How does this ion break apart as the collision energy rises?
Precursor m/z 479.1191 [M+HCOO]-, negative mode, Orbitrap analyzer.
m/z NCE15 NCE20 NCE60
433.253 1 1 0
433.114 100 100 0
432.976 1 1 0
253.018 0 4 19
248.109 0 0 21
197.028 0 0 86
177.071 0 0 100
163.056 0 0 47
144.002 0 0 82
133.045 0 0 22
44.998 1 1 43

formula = C22H21ClF2N2O3
smiles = O=C1C(NC(=O)C2(c3ccc(F)cc3)CCOCC2)CCN1c1ccc(Cl)c(F)c1
